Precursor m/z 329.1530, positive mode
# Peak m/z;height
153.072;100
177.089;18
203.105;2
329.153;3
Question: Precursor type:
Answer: [M+H]+
Question: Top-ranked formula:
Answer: C16H17FN6O
Question: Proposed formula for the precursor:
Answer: C16H18FN6O+
Question: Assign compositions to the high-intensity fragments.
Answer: 153.072 C9H10FO+
Question: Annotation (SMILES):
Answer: n1cnc(-n2cccn2)c(N)c1NC(C)c1ccc(OC)c(F)c1
Question: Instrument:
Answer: Bruker timsTOF Pro 2
Question: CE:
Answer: 20 eV
Question: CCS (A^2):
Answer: 178.2
